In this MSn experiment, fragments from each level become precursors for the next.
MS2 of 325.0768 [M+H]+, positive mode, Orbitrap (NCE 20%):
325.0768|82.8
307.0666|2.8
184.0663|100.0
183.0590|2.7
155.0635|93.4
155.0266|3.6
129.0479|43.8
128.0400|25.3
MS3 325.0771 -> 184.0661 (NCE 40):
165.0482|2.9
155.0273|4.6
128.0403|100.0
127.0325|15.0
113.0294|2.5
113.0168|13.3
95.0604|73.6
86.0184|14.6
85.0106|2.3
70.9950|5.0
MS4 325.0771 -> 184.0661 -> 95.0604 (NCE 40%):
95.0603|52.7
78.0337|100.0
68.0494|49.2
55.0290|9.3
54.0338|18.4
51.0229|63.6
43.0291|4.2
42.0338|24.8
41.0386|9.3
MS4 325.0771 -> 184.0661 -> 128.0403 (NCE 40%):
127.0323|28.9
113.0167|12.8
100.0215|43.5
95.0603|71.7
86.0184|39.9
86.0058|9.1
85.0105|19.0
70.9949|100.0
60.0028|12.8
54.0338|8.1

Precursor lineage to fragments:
C15H18ClN2O2S+ -(C7H6ClO)-> C8H12N2OS+ -(C3H4O)-> C5H8N2S+
Formula:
C15H17ClN2O2S
Resolved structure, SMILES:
Cc1cc(Cl)ccc1OC(C)C(=O)Nc1nc(C)c(C)s1
Any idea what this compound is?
2-(4-chloro-2-methylphenoxy)-N-(4,5-dimethyl-1,3-thiazol-2-yl)propanamide
